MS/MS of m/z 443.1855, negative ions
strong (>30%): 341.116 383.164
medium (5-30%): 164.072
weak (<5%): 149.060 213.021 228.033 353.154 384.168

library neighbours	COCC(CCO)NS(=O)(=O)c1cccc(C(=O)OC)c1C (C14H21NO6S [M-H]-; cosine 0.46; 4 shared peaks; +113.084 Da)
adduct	[M+CH3COO]-
candidate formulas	C18H28N2O5S (-0.6 ppm), C17H26FN4O3P (-2.6 ppm), C9H24F4N8O2S (+9.7 ppm); 89 CHNOPSFCl formulas within 10 ppm
formula	C18H28N2O5S
fragments	383.164 C18H27N2O5S-
rdbe	6
groups	ester; methoxy; tertiary amine; sulfonamide; benzene ring; morpholine
smiles	O(C)C(=O)c1ccc(C)c(S(=O)(=O)NCC2CN(CC(C)C)CCO2)c1
instrument	Bruker timsTOF Pro 2
collision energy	40 eV
ccs	212.6
